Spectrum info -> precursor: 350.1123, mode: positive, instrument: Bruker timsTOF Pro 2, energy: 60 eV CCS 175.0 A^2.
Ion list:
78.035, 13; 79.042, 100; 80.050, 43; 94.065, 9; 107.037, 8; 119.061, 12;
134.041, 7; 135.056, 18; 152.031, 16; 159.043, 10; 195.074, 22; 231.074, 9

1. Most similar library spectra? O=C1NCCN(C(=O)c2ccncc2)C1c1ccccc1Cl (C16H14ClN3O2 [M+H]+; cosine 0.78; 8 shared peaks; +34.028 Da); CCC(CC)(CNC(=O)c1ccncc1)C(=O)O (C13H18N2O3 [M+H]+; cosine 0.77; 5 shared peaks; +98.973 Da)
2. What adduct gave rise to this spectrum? [M+H]+
3. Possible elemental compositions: C17H14F3N3O2 (+3.5 ppm), C10H22F2N3O4PS (+3.9 ppm), C10H22Cl2FN5O3 (-9.6 ppm); 86 CHNOPSFCl formulas within 10 ppm
4. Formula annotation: C17H14F3N3O2
5. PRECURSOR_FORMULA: C17H15F3N3O2+
6. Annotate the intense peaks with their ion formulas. 159.043 C8H6F3+, 80.050 C5H6N+, 79.042 C5H5N+
7. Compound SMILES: FC(F)(F)c1ccccc1C1C(=O)NCCN1C(=O)c1ccncc1
